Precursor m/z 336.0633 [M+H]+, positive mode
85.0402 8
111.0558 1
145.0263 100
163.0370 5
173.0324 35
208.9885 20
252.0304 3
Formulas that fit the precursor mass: C10H6F5N7O (+1.9 ppm), C12H12F3N3O3S (+2.6 ppm), C13H11FN5O3P (-7.0 ppm); 96 CHNOPSFCl formulas within 10 ppm
Which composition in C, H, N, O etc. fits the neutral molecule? C12H12F3N3O3S
Identify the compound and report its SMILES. c1(C(F)(F)F)cccc(S(=O)(=O)NC(C)c2nc(C)no2)c1
Identify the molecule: N-[1-(3-methyl-1,2,4-oxadiazol-5-yl)ethyl]-3-(trifluoromethyl)benzene-1-sulfonamide
Which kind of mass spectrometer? Bruker timsTOF Pro 2
Energy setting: 40 eV
Collision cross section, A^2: 170.8
